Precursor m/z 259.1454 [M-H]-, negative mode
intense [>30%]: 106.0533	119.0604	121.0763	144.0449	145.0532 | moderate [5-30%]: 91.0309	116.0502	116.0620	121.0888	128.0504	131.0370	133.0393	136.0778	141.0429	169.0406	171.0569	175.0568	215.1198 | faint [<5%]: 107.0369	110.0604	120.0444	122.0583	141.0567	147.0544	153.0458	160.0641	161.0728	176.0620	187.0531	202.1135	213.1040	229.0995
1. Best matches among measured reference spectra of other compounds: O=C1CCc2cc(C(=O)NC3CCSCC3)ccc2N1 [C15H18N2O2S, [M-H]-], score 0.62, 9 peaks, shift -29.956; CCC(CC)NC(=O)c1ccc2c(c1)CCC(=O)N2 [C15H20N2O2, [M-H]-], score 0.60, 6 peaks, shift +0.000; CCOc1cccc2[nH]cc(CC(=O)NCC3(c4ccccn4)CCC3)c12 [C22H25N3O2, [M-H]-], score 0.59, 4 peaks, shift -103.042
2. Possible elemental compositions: C15H20N2O2 (+0.8 ppm), C8H20N8S (-1.9 ppm), C10H21ClN6 (+4.1 ppm), C13H25O3P (-5.6 ppm); 8 CHNOPSFCl formulas within 10 ppm
3. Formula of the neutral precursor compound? C15H20N2O2
4. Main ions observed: 145.0532 C9H7NO-, 144.0449 C9H6NO-, 106.0533 C6H6N2-
5. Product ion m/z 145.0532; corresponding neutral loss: C6H12NO
6. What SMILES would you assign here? CCC(C)(C)NC(=O)c1ccc2c(c1)CCC(=O)N2
7. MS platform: Bruker timsTOF Pro 2
8. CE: 60 eV
9. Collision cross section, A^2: 170.4
